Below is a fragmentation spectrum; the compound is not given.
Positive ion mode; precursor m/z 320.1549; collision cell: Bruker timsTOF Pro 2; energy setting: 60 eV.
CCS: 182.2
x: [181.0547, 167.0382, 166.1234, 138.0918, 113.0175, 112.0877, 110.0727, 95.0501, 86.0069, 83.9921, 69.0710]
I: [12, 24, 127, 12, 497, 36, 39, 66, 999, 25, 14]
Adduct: [M+H]+
Precursor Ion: C15H22N5OS+
Fragments: 166.1234 C10H16NO+; 95.0501 C6H7O+
Formula: C15H21N5OS
Groups: amide, aniline nitrogen, piperazine, imidazole
Smiles: Cc1cn2nc(N3CCN(C(=O)C4CCCC4)CC3)sc2n1
Name: 1-cyclopentanecarbonyl-4-{6-methylimidazo[2,1-b][1,3,4]thiadiazol-2-yl}piperazine
